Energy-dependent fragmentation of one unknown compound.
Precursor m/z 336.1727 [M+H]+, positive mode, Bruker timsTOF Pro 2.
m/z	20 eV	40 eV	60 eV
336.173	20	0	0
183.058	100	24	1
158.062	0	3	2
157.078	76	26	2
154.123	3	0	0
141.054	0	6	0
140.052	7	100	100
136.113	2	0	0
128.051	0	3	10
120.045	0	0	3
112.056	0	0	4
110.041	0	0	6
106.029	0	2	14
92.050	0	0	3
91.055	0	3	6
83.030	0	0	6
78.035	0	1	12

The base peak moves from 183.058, C8H8FN2O2+, at the lowest energy to 140.052, C7H7FNO+, at the highest.
So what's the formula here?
C17H22FN3O3
Predicted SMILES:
COc1ccnc(CNC(=O)NCC23CC2COC32CCC2)c1F
